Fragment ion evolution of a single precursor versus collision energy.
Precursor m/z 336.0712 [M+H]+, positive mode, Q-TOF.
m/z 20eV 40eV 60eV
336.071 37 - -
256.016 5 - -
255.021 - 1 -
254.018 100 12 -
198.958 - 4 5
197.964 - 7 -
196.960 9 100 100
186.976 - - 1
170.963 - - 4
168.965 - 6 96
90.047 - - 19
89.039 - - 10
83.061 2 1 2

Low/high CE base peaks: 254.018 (C11H13BrNO+) / 196.960 (C8H6BrO+).
From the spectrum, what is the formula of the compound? C15H18BrN3O
Putative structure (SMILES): Cc1cc(C(=O)NCCCn2ccnc2C)ccc1Br
